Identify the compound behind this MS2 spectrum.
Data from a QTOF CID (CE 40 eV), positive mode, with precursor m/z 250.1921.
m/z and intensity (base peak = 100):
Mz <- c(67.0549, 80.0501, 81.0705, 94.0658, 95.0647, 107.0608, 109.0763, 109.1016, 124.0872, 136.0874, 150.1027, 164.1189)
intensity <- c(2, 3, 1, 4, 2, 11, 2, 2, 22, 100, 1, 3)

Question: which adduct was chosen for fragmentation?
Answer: [M+H]+
Question: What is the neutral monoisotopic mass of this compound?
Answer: 249.1841
Question: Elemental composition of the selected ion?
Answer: C14H24N3O+
Question: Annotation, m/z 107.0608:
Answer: C6H7N2+
Question: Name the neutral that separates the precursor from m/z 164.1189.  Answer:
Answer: C5H10O
Question: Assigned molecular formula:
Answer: C14H23N3O
Question: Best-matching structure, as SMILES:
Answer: Cc1cnc(NCC2(C)CCCCC2O)nc1C
